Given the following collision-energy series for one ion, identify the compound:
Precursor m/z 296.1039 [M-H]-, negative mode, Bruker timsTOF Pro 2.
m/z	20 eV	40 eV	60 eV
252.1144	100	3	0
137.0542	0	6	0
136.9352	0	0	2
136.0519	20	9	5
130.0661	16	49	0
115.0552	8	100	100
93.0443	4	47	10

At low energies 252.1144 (C15H14N3O-) dominates the spectrum; 115.0552 (C9H7-) does so at high energies.
- Annotate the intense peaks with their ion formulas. 252.1144 C15H14N3O-; 136.0519 C6H6N3O-; 130.0661 C9H8N-; 115.0552 C9H7-; 93.0443 C5H5N2-
- What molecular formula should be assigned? C16H15N3O3
- Resolved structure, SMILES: Cc1cnc(C(=O)NC2CC(C(=O)O)c3ccccc32)cn1
